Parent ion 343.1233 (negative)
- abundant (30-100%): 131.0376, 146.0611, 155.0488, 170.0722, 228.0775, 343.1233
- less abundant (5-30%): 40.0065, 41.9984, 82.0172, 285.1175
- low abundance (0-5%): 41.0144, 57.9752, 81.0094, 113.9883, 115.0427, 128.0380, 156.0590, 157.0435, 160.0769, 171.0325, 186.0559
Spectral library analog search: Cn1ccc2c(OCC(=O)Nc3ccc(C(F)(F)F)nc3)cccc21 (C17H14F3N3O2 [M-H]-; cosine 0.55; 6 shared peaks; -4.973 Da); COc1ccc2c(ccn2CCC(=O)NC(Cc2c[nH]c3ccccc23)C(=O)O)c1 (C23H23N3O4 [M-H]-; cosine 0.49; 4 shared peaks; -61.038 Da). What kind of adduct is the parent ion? [M-H]-. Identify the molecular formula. C17H20N4O2S. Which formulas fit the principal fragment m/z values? 285.1175 C15H17N4S-, 146.0611 C9H8NO-, 131.0376 C8H5NO-, 41.9984 CNO-. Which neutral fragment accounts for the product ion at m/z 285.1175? C2H2O2. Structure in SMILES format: C(=O)(COc1cccc2c1ccn2C)Nc1nnc(CC(C)C)s1. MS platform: Orbitrap ID-X, MSn scans merged into one pseudo-MS2. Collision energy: NCE 20/40/45/60 merged.
